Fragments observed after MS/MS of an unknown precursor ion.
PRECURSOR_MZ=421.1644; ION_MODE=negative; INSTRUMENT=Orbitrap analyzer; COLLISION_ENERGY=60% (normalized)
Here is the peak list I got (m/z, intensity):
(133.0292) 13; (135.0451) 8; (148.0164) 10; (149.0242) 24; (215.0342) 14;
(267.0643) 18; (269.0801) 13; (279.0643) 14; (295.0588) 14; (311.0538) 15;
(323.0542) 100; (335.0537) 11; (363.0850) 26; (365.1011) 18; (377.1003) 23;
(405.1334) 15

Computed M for [M-H]-: 421.1644 + 1.0073 = 422.1717
86 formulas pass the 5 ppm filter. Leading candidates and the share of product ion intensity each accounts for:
C13H26F4N6O3S -1.5 ppm, 92%
C12H29Cl2FN8O3 -1.6 ppm, 92%
C15H24F2N6O6 -2.0 ppm, 96%
C12H27N10O3PS -2.2 ppm, 100%
C25H26O6 -3.0 ppm, 97%
Rather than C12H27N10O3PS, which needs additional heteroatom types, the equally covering C25H26O6 is selected (-3.0 ppm, RDBE 13).
Interpretation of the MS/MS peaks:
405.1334 C24H21O6-, loss of CH4
365.1011 C21H17O6-, loss of butene (C4H8)
311.0538 C17H11O6-, loss of C8H14
295.0588 C17H11O5-, loss of C8H14O
279.0643 C17H11O4-, loss of C8H14O2
269.0801 C16H13O4-, loss of C9H12O2
267.0643 C16H11O4-, loss of C9H14O2
What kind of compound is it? Isoflavonoids / Isoflavans
Family-level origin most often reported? Fabaceae
Result: 6,8-Diprenylorobol | C25H26O6 | c1(O)cc(-c2coc3c(CC=C(C)C)c(O)c(CC=C(C)C)c(O)c3c2=O)ccc1O
Remember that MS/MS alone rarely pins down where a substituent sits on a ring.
